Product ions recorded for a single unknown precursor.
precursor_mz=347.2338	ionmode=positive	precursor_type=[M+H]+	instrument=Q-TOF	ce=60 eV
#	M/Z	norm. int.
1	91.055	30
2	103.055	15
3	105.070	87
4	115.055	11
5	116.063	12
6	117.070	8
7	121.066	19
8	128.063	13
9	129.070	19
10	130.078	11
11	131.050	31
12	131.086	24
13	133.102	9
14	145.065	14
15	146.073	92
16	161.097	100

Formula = C20H30N2O3
Smiles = COc1cc(C2(C(=O)NCC(C)CN3CCOCC3)CC2)ccc1C
Name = 1-(3-methoxy-4-methylphenyl)-N-[2-methyl-3-(morpholin-4-yl)propyl]cyclopropane-1-carboxamide
